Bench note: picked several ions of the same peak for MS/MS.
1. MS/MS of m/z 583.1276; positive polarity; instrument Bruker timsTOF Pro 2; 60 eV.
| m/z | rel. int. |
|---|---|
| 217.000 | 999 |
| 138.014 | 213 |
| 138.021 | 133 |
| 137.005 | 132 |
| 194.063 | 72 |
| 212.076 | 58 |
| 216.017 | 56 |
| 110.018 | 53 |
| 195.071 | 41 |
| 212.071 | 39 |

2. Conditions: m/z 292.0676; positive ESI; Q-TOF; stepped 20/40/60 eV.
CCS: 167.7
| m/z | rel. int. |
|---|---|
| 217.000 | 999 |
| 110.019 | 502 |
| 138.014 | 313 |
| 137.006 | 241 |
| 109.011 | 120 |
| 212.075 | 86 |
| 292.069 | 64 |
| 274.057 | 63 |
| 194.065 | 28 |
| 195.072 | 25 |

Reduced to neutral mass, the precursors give 291.0602 from 583.1276 as [2M+H]+, 291.0603 from 292.0676 as [M+H]+.
Question: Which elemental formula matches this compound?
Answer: C11H17NO4S2
Question: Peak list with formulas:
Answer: from the [2M+H]+ precursor, 217.000 C8H9O3S2+, 194.063 C10H12NOS+, 138.014 C7H6OS+, 137.005 C7H5OS+, 110.018 C6H6S+
Question: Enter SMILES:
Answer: Cc1sc(C(=O)NCC(C)O)cc1CS(C)(=O)=O
